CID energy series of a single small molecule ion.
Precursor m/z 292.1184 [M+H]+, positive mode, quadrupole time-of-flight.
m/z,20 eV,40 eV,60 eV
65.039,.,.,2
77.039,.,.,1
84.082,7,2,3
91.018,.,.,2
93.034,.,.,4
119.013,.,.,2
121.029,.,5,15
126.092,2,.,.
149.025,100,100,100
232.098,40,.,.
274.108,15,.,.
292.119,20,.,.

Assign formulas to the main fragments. 274.108 C15H16NO4+; 232.098 C13H14NO3+; 149.025 C8H5O3+; 121.029 C7H5O2+. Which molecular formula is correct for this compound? C15H17NO5. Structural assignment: O=C(O)CC1CCCCN1C(=O)c1cccc2c1OCO2.
